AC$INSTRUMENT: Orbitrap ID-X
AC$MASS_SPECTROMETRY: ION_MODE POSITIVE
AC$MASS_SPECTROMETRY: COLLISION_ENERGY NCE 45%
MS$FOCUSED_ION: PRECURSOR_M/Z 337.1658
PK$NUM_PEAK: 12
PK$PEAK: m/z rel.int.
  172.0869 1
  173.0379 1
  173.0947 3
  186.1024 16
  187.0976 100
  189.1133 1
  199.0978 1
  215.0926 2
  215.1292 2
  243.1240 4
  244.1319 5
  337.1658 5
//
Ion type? [M+H]+
Monoisotopic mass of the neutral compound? 336.1586
Suggest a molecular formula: C19H20N4O2
Which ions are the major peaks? 243.1240 C13H15N4O+, 187.0976 C10H11N4+
Translate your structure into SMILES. CC(Oc1ccccc1)C(=O)NCc1cc(-c2ccncc2)nn1C
